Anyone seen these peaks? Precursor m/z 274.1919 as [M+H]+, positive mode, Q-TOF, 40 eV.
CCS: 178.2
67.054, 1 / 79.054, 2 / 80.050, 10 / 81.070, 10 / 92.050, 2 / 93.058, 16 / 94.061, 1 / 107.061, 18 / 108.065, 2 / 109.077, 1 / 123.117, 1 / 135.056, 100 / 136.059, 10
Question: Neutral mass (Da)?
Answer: 273.1841
Question: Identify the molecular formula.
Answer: C16H23N3O
Question: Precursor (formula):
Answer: C16H24N3O+
Question: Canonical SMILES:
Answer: O=C(NCc1ccncc1)NC1CC1C1CCCCC1
